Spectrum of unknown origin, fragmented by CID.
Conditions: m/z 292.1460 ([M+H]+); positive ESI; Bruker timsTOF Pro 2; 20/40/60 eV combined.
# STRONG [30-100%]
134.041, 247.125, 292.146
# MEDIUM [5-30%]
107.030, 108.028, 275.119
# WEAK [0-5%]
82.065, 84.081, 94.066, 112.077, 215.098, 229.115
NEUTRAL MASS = 291.1383
PRECURSOR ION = C15H19FN3O2+
FRAGMENTS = 275.119 C15H16FN2O2+, 247.125 C14H16FN2O+, 134.041 C8H5FN+, 107.030 C7H4F+, 82.065 C5H8N+
NEUTRAL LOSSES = H3N (ammonia) to 275.119, CH3NO (formamide (or NH3 + CO)) to 247.125
FORMULA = C15H18FN3O2
SMILES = N#Cc1cc(CN2CCC(C(O)C(N)=O)CC2)ccc1F
